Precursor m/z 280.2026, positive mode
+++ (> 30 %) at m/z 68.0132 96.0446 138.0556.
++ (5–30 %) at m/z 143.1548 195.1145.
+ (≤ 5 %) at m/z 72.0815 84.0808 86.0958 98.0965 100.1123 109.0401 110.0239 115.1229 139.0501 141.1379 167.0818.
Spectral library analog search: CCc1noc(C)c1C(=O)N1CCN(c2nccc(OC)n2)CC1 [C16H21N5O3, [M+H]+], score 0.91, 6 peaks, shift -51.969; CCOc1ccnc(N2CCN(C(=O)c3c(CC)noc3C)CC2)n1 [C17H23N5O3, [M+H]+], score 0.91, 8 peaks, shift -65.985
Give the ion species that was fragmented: [M+H]+
Molecule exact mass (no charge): 279.1947
Possible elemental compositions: C8H25N9S (-0.1 ppm), C15H25N3O2 (+2.3 ppm), C13H30NO3P (-3.6 ppm), C14H30ClNO2 (-4.2 ppm), C12H29N3O2S (-9.8 ppm); 8 CHNOPSFCl formulas within 10 ppm
Formula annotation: C15H25N3O2
What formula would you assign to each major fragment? 195.1145 C10H15N2O2+, 143.1548 C8H19N2+, 138.0556 C7H8NO2+, 100.1123 C6H14N+, 98.0965 C6H12N+, 96.0446 C5H6NO+, 68.0132 C3H2NO+
Translate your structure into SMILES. CCCN1CCCN(C(=O)c2c(CC)noc2C)CC1
Which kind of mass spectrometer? Bruker timsTOF Pro 2
Energy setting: 40 eV
Collision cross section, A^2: 164.8
